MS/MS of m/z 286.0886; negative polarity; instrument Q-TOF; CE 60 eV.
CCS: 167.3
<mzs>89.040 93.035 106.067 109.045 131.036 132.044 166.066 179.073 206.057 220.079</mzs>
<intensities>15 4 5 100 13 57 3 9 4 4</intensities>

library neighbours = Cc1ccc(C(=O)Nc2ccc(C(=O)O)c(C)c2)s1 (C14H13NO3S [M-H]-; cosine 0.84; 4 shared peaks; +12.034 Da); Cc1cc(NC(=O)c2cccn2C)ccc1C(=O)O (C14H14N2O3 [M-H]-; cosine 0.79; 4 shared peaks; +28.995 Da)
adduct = [M-H]-
formula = C16H14FNO3
precursor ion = C16H13FNO3-
fragments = 132.044 C8H6NO-, 109.045 C7H6F-, 89.040 C7H5-
smiles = c1cccc(F)c1CC(=O)Nc1ccc(C(=O)O)cc1C
